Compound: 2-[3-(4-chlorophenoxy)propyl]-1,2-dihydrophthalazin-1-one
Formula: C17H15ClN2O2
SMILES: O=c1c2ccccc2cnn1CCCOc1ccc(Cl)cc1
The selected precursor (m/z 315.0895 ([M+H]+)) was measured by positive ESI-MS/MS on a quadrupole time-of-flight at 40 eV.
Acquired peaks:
+, 0-5%:
147.056 104.050 130.029
++, 5-30%:
132.045 187.087
+++, 30-100%:
159.056
Ion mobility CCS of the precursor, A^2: 170.8
